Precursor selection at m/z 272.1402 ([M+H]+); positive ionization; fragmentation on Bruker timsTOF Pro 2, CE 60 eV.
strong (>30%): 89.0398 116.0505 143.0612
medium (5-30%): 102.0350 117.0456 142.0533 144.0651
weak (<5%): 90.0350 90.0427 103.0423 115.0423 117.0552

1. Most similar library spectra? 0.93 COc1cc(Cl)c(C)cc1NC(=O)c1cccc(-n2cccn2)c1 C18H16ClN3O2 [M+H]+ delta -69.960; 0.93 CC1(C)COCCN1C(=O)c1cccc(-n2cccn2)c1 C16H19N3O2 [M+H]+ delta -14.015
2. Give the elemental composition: C15H17N3O2
3. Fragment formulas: 143.0612 C9H7N2+, 142.0533 C9H6N2+, 90.0350 C6H4N+
4. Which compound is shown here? (3R)-1-[(quinoxalin-6-yl)methyl]piperidine-3-carboxylic acid
5. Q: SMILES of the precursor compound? O=C(O)C1CCCN(Cc2ccc3nccnc3c2)C1
